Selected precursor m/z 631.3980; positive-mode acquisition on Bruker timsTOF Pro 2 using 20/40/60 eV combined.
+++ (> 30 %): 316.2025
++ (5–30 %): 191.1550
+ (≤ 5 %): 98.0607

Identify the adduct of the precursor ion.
[2M+H]+
exact_mass_neutral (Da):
315.1947
Suggest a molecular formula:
C18H25N3O2
Double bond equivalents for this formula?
8
Functional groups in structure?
amide; lactam; aniline nitrogen; benzene ring; piperidine
Molecular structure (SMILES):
Cc1ccc(N2CCCCC2)cc1NC(=O)C1CCCC(=O)N1
State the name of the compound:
(2R)-N-[2-methyl-5-(piperidin-1-yl)phenyl]-6-oxopiperidine-2-carboxamide
